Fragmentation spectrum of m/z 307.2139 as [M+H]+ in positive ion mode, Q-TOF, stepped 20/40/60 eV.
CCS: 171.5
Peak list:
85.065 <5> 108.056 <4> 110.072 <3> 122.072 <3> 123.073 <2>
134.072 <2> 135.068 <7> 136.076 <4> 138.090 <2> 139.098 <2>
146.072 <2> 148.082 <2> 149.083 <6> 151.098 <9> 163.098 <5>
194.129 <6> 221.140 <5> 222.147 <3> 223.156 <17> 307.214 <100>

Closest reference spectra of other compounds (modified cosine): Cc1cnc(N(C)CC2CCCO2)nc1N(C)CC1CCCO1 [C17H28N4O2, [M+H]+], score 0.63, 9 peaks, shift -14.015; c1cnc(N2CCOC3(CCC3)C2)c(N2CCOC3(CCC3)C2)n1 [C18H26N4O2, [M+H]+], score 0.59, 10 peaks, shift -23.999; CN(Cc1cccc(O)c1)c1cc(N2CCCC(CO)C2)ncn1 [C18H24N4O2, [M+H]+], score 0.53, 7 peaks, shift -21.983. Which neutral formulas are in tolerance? C16H26N4O2 (+3.4 ppm), C16H34OS2 (+5.0 ppm), C11H27ClN8 (+6.2 ppm), C13H30N4O2S (-7.6 ppm); 12 CHNOPSFCl formulas within 10 ppm. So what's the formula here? C16H26N4O2. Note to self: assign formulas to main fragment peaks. 223.156 C11H19N4O+; 221.140 C11H17N4O+; 194.129 C10H16N3O+; 163.098 C8H11N4+; 151.098 C7H11N4+; 149.083 C7H9N4+; 135.068 C6H7N4+; 85.065 C5H9O+. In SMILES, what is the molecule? C1CCOC1CN(C)c1nccnc1N(C)CC1CCCO1.
